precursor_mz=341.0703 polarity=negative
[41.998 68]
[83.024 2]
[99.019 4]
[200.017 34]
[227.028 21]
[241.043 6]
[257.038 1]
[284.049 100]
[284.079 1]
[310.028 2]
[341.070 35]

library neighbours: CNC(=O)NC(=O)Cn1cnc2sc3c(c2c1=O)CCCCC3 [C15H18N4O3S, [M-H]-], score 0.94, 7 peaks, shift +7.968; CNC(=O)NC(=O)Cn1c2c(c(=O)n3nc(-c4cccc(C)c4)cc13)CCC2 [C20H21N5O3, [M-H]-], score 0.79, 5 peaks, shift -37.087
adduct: [M-H]-
formula: C16H14N4O3S
diagnostic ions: 41.998 = cyanate
rdbe: 12
smiles: CNC(=O)NC(=O)Cn1cnc2sc(-c3ccccc3)cc2c1=O
instrument: Orbitrap ID-X
collision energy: NCE 20%
